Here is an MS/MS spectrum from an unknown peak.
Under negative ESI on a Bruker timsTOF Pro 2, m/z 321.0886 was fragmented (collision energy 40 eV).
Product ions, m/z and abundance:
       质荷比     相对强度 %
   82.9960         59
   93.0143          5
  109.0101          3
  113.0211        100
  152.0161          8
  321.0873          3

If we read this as [M-H]-, the neutral should be 321.0886 + 1.0073 = 322.0959 Da.
Of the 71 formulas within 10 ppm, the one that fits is C16H16F2N2OS (+2.3 ppm, RDBE 9).
The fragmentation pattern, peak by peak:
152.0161 C7H6NOS-, loss of C9H9F2N
113.0211 C6H3F2-, loss of C10H12N2OS
93.0143 C6H2F-, loss of C10H13FN2OS
82.9960 C4H3S-, loss of C12H12F2N2O
Name: N-[2-(3,4-difluorophenyl)-1-methylpyrrolidin-3-yl]thiophene-3-carboxamide; Formula: C16H16F2N2OS; SMILES: CN1CCC(NC(=O)c2ccsc2)C1c1ccc(F)c(F)c1
Positional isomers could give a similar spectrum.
